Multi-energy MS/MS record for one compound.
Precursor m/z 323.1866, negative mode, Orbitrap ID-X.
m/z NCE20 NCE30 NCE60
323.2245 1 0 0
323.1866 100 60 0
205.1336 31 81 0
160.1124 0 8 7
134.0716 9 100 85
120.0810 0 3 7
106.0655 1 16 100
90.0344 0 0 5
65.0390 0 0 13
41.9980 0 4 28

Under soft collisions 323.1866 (C19H23N4O-) leads; under hard collisions 106.0655 (C7H8N-) leads.
1. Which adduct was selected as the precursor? [M-H]-
2. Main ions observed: 205.1336 C12H17N2O-; 134.0716 C7H8N3-; 106.0655 C7H8N-; 41.9980 CNO-
3. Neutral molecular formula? C19H24N4O
4. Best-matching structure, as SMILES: CCC(Nc1ccc(C)cc1C)C(=O)NN=Cc1cccc(C)n1
